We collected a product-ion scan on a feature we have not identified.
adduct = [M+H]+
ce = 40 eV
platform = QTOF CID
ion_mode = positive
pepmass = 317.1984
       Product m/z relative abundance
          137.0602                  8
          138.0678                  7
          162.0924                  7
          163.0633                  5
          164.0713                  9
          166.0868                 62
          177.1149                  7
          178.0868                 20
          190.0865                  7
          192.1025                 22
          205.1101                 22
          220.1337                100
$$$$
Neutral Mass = 316.1899
Fragments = 220.1337 C13H18NO2+; 192.1025 C11H14NO2+; 190.0865 C11H12NO2+; 178.0868 C10H12NO2+; 166.0868 C9H12NO2+; 164.0713 C9H10NO2+; 162.0924 C10H12NO+; 137.0602 C8H9O2+
Formula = C17H24N4O2
Groups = methoxy; secondary amine; aniline nitrogen; benzene ring; piperidine; pyrazole
Smiles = COc1cc(OC)cc(N2CCC(NCc3cc[nH]n3)CC2)c1
